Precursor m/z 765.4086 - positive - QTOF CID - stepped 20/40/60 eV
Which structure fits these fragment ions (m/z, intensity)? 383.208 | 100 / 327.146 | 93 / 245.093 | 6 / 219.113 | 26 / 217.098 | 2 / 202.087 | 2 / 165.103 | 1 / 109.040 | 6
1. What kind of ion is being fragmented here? [2M+H]+
2. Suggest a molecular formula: C21H26N4O3
3. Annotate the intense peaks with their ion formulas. 383.208 C21H27N4O3+; 327.146 C17H19N4O3+; 219.113 C12H15N2O2+
4. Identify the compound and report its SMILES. c1cc2c(c(N3CCOC3=O)c1)CCN(C(=O)c1cnn(C(C)(C)C)c1C)C2
